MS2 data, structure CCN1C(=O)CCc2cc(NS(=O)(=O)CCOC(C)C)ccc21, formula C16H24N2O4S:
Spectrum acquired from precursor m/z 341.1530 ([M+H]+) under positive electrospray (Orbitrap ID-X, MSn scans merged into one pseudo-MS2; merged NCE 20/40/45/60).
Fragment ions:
ProductMz  Relative intensity  annotation
77.039  22  C6H5+
79.054  145
89.039  41  C7H5+
95.049  49
106.065  149  C7H8N+
116.049  31  C8H6N+
117.057  24  C8H7N+
118.052  35
132.068  59  C8H8N2+
133.076  716  C8H9N2+
134.060  26
161.071  757  C9H9N2O+
162.079  41  C9H10N2O+
175.087  32  C10H11N2O+
189.102  42  C11H13N2O+
190.110  999  C11H14N2O+
341.152  377  C16H25N2O4S+
